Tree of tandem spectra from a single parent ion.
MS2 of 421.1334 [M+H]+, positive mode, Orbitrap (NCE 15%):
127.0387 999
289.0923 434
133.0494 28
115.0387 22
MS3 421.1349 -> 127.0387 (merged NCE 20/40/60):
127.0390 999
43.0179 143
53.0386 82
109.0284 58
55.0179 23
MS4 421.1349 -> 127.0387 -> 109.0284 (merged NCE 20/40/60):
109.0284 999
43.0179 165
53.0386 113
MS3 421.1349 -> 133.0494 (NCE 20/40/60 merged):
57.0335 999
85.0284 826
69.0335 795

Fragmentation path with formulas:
C17H25O12+ -(C11H18O9)-> C6H7O3+ -(H2O)-> C6H5O2+
C17H25O12+ -(C12H16O8)-> C5H9O4+
formula	C17H24O12
class	Organooxygen compounds / Carbohydrates and carbohydrate conjugates
smiles	Cc1occc(=O)c1OC1OC(COC2OCC(O)(CO)C2O)C(O)C(O)C1O
